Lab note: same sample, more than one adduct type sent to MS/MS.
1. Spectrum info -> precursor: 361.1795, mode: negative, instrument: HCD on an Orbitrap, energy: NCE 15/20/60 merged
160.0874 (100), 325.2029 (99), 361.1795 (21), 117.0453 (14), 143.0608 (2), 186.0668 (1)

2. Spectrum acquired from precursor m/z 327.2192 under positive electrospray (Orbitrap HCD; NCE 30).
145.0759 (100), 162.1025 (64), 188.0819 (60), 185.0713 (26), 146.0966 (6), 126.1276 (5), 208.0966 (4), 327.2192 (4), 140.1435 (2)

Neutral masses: 326.2101 from 361.1795 as [M+Cl]-; 326.2119 from 327.2192 as [M+H]+.
1. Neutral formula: C19H26N4O
2. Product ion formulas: from the [M+Cl]- precursor, 325.2029 C19H25N4O-; 160.0874 C9H10N3-; 117.0453 C7H5N2-
3. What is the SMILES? CC(NC(=O)NC1CCC2CCCC2C1)c1nc2ccccc2[nH]1
